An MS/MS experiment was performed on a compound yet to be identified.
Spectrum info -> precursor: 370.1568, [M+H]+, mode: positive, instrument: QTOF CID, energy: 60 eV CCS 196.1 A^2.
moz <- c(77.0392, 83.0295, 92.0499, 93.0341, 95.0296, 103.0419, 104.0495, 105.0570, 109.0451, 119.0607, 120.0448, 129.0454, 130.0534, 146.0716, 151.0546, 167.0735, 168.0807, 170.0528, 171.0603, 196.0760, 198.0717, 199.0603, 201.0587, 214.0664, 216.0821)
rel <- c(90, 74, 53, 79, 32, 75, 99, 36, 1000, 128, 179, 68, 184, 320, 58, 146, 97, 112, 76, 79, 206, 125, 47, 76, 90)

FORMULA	C20H20FN3O3
GROUPS	aniline nitrogen; benzene ring; aryl fluoride
SMILES	Fc1cccc(Oc2ccccc2NCc2noc(C3CCOCC3)n2)c1
